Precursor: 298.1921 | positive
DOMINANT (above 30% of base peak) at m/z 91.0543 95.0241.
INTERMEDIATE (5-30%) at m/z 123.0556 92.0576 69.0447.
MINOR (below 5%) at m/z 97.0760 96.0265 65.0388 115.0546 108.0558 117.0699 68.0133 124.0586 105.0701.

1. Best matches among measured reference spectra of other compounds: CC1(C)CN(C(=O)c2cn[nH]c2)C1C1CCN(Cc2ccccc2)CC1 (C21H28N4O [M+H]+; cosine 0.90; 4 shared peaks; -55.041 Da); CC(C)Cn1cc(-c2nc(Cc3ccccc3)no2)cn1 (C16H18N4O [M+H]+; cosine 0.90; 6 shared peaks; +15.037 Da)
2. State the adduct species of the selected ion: [M+H]+
3. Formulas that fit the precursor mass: C18H23N3O (+2.4 ppm), C8H24FN9S (-3.8 ppm), C10H27N5O3S (+4.6 ppm); 15 CHNOPSFCl formulas within 10 ppm
4. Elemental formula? C18H23N3O
5. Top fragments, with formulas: 123.0556 C6H7N2O+, 95.0241 C4H3N2O+, 91.0543 C7H7+
6. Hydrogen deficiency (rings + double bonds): 9
7. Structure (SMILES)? CCn1cc(C(=O)N(C)C2CCCC2c2ccccc2)cn1
8. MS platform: Bruker timsTOF Pro 2
9. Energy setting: 60 eV
10. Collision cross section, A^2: 169.1
